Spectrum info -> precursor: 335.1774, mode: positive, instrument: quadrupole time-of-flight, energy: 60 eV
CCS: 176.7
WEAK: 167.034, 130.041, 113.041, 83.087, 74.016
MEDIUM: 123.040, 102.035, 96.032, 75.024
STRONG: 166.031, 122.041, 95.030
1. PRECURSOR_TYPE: [M+H]+
2. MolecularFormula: C18H23FN2O3
3. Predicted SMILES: CC(C)N(C(=O)Cn1c(=O)oc2ccc(F)cc21)C1CCCCC1
